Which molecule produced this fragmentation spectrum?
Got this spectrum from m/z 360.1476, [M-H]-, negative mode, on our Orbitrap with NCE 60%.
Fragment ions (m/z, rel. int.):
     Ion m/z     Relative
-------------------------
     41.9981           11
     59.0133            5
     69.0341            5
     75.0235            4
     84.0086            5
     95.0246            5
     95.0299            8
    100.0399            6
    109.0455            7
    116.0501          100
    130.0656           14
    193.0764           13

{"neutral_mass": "361.1550", "precursor_ion": "C17H19FN5O3-", "formula": "C17H20FN5O3", "rdbe": "10", "groups": "amide; alcohol; benzene ring; pyrrolidine; aryl fluoride", "smiles": "CC(=O)N1CC(O)CC1C(=O)Nc1nnn(Cc2ccccc2F)c1C"}
